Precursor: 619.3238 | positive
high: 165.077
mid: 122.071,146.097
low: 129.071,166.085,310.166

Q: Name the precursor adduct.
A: [2M+H]+
Q: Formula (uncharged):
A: C17H19N5O
Q: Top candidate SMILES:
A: O=C(NCc1nnc2n1CCC2)N1CC=C(c2ccccc2)C1
Q: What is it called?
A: 3-phenyl-N-({5H,6H,7H-pyrrolo[2,1-c][1,2,4]triazol-3-yl}methyl)-2,5-dihydro-1H-pyrrole-1-carboxamide
Q: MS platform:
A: Bruker timsTOF Pro 2
Q: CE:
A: 60 eV
Q: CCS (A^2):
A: 242.3
